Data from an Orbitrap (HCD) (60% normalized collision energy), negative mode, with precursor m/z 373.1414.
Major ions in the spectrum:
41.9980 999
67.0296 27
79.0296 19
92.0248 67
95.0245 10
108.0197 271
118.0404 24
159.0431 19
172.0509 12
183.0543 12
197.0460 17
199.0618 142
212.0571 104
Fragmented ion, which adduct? [M-H]-. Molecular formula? C20H18N6O2. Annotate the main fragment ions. 212.0571 C10H6N5O-; 92.0248 C4H2N3-; 41.9980 CNO-. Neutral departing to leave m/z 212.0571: C10H11NO. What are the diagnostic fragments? 41.9980 = cyanate. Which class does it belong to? Anilides. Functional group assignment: amide, benzene ring, pyridine, imidazole. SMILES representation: Cc1ccc(C)c(NC(=O)Cn2cnc(-c3noc(-c4ccncc4)n3)c2)c1.
